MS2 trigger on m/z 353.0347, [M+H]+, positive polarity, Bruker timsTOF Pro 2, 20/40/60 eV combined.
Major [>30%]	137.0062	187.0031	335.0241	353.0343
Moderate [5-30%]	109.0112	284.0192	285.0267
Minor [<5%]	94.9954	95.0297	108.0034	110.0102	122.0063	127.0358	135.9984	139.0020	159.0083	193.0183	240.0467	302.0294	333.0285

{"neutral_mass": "352.0264", "precursor_ion": "C14H11F2N4OS2+", "fragments": "335.0241 C14H9F2N4S2+; 187.0031 C8H5F2OS+; 137.0062 C7H5OS+", "neutral_losses": "H2O (water) to 335.0241", "formula": "C14H10F2N4OS2", "rdbe": "11", "groups": "amide, thioether, benzene ring, thiophene", "smiles": "O=C(Nc1nnc(-c2cccs2)[nH]1)c1ccc(SC(F)F)cc1", "name": "4-[(difluoromethyl)sulfanyl]-N-[5-(thiophen-2-yl)-4H-1,2,4-triazol-3-yl]benzamide"}
